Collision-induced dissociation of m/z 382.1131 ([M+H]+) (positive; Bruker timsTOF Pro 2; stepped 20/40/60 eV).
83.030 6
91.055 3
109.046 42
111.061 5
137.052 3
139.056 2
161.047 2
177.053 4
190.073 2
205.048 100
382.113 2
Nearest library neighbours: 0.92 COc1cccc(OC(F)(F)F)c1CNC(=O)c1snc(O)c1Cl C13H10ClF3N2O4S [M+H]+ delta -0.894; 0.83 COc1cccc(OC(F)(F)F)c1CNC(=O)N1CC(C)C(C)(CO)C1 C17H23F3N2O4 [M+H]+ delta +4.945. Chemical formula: C16H14F3N5O3. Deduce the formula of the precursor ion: C16H15F3N5O3+. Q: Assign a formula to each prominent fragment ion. 205.048 C9H8F3O2+, 177.053 C8H8F3O+. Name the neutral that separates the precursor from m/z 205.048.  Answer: C7H7N5O. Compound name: N-{[2-methoxy-6-(trifluoromethoxy)phenyl]methyl}-3-methyl-3H-[1,2,3]triazolo[4,5-b]pyridine-7-carboxamide. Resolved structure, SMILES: COc1cccc(OC(F)(F)F)c1CNC(=O)c1ccnc2c1nnn2C.
